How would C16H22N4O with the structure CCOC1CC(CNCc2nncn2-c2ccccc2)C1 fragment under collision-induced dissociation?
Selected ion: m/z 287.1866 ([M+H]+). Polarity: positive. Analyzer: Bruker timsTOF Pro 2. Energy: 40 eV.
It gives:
Large, > 30 %: [146.072 [C8H8N3+]]
Medium, 5–30 %: [96.081 [C6H10N+]]
Small, ≤ 5 %: [77.038 [C6H5+], 83.050 [C5H7O+], 91.055, 98.097 [C6H12N+], 104.049]
Ion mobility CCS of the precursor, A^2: 167.6
